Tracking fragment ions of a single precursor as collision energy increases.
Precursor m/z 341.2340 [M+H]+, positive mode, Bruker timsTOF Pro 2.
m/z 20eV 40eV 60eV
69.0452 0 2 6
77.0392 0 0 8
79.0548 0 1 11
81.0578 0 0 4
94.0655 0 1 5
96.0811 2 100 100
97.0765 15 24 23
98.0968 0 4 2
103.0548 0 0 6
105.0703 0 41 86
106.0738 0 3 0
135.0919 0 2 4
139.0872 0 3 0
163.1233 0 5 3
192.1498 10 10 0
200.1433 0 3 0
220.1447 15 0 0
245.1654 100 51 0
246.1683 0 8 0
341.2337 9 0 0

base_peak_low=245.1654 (C15H21N2O+); base_peak_high=96.0811 (C6H10N+)
FRAGMENTS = 245.1654 C15H21N2O+, 220.1447 C12H18N3O+, 192.1498 C11H18N3+, 105.0703 C8H9+, 97.0765 C5H9N2+, 96.0811 C6H10N+, 79.0548 C6H7+
FORMULA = C20H28N4O
SMILES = CCn1ccnc1C1CCCCN1CC(=O)NCc1ccc(C)cc1
